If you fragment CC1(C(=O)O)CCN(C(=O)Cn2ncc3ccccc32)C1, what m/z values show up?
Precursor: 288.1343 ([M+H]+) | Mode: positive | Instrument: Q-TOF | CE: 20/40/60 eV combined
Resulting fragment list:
77.0395 = 15.2%, 84.0818 = 3.1%, 103.0553 = 17.5%, 104.0508 = 12.4%, 112.0763 = 2.0%,
131.0612 = 88.8%, 142.0870 = 14.3%, 242.1296 = 21.1%, 288.1351 = 100.0%
Collision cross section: 165.3
